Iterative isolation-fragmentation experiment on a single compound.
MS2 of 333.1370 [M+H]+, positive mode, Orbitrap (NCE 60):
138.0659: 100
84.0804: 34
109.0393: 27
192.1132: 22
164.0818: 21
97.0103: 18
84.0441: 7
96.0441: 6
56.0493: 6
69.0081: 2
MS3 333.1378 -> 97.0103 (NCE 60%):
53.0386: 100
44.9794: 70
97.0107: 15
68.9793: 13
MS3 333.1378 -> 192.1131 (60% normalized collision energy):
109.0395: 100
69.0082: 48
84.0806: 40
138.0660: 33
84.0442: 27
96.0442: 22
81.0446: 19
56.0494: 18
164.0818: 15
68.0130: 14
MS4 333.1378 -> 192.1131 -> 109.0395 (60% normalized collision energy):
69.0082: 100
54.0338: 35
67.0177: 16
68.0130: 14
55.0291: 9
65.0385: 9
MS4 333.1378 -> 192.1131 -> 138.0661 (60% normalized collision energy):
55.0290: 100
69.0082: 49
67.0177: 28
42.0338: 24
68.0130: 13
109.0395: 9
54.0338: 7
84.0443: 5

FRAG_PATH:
C16H21N4O2S+ -(C11H16N4O2)-> C5H5S+
C16H21N4O2S+ -(C6H7NOS)-> C10H14N3O+ -(C5H9N)-> C5H5N2O+
C16H21N4O2S+ -(C6H7NOS)-> C10H14N3O+ -(C4H6)-> C6H8N3O+
formula	C16H20N4O2S
smiles	C1CC(NC(=O)Cc2cccs2)CCN1c1nc(=O)cc(C)[nH]1
name	N-(1-(4-methyl-6-oxo-1,6-dihydropyrimidin-2-yl)piperidin-4-yl)-2-(thiophen-2-yl)acetamide
